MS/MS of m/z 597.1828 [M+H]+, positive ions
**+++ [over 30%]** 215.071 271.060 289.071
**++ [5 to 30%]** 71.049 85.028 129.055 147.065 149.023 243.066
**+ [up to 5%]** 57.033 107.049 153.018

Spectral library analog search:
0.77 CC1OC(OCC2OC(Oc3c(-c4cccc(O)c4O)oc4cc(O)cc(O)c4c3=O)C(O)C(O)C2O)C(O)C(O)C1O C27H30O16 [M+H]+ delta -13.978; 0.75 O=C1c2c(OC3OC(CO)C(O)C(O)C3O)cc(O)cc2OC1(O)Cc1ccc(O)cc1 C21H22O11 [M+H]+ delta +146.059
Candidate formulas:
C21H25F5N8O7 (-1.9 ppm), C24H28Cl2F2N10O2 (+2.3 ppm), C27H32O15 (+2.4 ppm); 429 CHNOPSFCl formulas within 5 ppm
What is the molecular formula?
C27H32O15
Any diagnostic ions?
107.049 = hydroxybenzyl
Class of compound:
Flavonoids / Flavonoid glycosides
What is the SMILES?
CC1OC(OCC2OC(Oc3cc(O)cc4c3C(=O)C(O)(Cc3ccc(O)cc3)O4)C(O)C(O)C2O)C(O)C(O)C1O
Instrument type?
Orbitrap ID-X
Which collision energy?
stepped or merged NCE 15/20/60
